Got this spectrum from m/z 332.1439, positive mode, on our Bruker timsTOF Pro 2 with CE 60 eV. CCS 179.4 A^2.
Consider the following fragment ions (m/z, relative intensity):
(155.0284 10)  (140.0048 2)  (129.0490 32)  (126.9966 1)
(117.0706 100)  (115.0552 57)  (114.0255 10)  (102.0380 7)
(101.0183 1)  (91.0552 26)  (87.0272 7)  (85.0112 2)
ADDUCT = [M+H]+
FORMULA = C17H21N3O2S
SMILES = CCc1cnc(NC(=O)N(CCO)C2CCc3ccccc32)s1
